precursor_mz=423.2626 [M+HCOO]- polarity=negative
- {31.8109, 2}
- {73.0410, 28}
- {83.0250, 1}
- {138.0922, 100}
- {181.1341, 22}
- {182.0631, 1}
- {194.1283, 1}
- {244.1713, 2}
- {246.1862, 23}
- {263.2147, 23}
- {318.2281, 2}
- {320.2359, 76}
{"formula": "C20H34N4O3", "precursor_ion": "C21H35N4O5-", "groups": "amide; urea", "smiles": "CNC(=O)NCC(=O)NCC1CCC(CNC(=O)C2CCC3CC3C2)CC1", "instrument": "Bruker timsTOF Pro 2", "collision_energy": "60 eV", "ccs": "204.8"}
